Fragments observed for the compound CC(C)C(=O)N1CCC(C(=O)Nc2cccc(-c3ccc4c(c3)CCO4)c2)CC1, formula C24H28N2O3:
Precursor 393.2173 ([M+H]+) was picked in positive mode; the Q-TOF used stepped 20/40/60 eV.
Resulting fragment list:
strong (>30%): 112.0762 [C6H10NO+] 393.2178 [C24H29N2O3+]
medium (5-30%): 84.0815 [C5H10N+] 182.1186 [C10H16NO2+] 323.1763 [C20H23N2O2+]
weak (<5%): 94.0660 [C6H8N+] 212.1079 [C14H14NO+] 262.1238 [C18H16NO+]
CCS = 208.1
